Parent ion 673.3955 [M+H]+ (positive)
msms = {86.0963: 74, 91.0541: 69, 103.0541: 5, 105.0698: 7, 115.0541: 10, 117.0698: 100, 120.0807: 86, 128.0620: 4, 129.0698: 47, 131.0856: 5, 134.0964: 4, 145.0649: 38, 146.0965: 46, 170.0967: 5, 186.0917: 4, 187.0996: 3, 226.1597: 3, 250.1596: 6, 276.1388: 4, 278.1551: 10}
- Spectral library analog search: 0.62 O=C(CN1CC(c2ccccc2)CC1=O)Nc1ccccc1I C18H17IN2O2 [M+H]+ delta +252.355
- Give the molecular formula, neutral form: C39H52N4O6
- Report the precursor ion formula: C39H53N4O6+
- Fragment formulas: 278.1551 C19H20NO+; 146.0965 C10H12N+; 145.0649 C10H9O+; 129.0698 C10H9+; 120.0807 C8H10N+; 117.0698 C9H9+; 91.0541 C7H7+; 86.0963 C5H12N+
- Anyone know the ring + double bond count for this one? 16
- What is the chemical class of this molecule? Peptidomimetics / Hybrid peptides
- Structure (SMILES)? CC(C)CC(NC(=O)C(Cc1ccccc1)CC(O)C(Cc1ccccc1)NC(=O)OC(C)(C)C)C(=O)NC(Cc1ccccc1)C(N)=O
- Instrument: Orbitrap ID-X
- Which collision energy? NCE 60
